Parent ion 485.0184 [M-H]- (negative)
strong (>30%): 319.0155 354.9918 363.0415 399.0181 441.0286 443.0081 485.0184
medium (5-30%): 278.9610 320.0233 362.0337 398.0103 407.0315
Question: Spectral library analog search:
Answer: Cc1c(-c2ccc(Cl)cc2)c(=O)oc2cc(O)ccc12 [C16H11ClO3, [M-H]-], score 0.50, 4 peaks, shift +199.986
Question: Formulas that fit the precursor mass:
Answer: C16H19Cl2F2N4O3PS (-0.8 ppm), C24H16Cl2O7 (-3.4 ppm), C13H13F3N6O7S2 (+3.6 ppm), C17H13F6N2O4PS (+3.9 ppm); 272 CHNOPSFCl formulas within 5 ppm
Question: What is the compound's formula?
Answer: C24H16Cl2O7
Question: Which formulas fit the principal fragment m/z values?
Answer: 443.0081 C22H13Cl2O6-; 441.0286 C23H15Cl2O5-; 407.0315 C22H12ClO6-; 399.0181 C21H13Cl2O4-; 398.0103 C21H12Cl2O4-; 363.0415 C21H12ClO4-; 362.0337 C21H11ClO4-; 354.9918 C19H9Cl2O3-
Question: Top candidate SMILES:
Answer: CC(=O)Oc1cc2c(cc1Cl)C(c1ccccc1C(=O)O)c1cc(Cl)c(OC(C)=O)cc1O2
Question: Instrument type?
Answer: Orbitrap ID-X, MSn scans merged into one pseudo-MS2
Question: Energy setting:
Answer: merged NCE 20/30/40/60
